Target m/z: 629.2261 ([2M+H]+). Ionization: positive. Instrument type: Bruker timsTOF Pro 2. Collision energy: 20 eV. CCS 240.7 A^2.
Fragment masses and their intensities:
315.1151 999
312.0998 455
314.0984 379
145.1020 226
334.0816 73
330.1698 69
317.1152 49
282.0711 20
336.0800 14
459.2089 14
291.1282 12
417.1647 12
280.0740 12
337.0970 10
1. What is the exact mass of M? 314.1089
2. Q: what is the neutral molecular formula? C17H18N2O2S
3. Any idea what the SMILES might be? C1CC1C(NC(=O)c1cc(C(N)=O)cs1)c1ccccc1C
